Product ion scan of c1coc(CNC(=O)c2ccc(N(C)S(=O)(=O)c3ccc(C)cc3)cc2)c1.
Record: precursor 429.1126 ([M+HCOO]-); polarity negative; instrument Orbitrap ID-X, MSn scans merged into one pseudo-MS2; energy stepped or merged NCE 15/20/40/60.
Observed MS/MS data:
s [>30%]: 44.9977	154.0093	383.1072. m [5-30%]: 63.9623	133.0533	155.0171	227.0821	228.0904.
